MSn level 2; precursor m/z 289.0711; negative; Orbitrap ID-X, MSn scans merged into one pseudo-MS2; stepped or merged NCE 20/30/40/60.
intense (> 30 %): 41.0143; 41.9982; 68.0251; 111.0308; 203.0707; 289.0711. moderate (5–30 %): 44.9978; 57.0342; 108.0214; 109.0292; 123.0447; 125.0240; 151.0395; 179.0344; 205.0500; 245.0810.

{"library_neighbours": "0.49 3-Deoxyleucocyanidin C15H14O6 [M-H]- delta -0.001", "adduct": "[M-H]-", "candidate_formulas": "C7H17F2N4O2PS (+2.0 ppm), C15H14O6 (-2.3 ppm), C11H11ClN8 (-3.9 ppm), C8H14N6O4S (-4.6 ppm); 23 CHNOPSFCl formulas within 5 ppm", "formula": "C15H14O6", "precursor_ion": "C15H13O6-", "fragments": "245.0810 C14H13O4-, 203.0707 C12H11O3-, 109.0292 C6H5O2-", "class": "Flavans", "np_class": "Shikimates and Phenylpropanoids; Flavonoids; Flavan-3-ols", "name": "(+)-catechin", "smiles": "Oc1cc(O)c2c(c1)OC(c1ccc(O)c(O)c1)C(O)C2", "reported_from": "Camellia sinensis, Vitis vinifera, Malus pumila, Malus domestica and others"}
